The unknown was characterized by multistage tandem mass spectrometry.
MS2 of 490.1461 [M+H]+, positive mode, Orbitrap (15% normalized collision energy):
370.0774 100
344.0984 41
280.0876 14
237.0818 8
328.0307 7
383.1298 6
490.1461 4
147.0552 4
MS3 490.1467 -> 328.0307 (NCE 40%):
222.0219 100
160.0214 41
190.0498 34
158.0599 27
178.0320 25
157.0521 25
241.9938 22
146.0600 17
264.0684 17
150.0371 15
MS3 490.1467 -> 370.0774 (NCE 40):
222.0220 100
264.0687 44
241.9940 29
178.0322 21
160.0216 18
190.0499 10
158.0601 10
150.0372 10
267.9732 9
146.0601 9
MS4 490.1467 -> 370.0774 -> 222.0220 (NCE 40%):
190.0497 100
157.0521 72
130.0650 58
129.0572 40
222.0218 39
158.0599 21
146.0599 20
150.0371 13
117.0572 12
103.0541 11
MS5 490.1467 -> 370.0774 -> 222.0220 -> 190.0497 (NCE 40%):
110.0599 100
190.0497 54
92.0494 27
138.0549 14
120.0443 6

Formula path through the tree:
C23H28N3O5S2+ -(C10H14N2)-> C13H14NO5S2+
C23H28N3O5S2+ -(C7H8N2)-> C16H20NO5S2+
Elemental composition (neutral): C23H27N3O5S2
Give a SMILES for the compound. CCCS(=O)(=O)c1c(S(=O)(=O)CCC)c2c(C)cccn2c1C(=O)NN=Cc1ccccc1
